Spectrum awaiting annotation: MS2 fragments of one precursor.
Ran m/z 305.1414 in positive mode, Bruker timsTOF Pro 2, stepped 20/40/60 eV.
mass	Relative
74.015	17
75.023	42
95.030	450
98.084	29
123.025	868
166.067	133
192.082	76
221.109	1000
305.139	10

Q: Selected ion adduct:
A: [M+H]+
Q: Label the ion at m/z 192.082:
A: C11H11FNO+
Q: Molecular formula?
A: C15H17FN4O2
Q: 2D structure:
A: N1(Cc2nc(C)no2)CCN(C(=O)c2cccc(F)c2)CC1
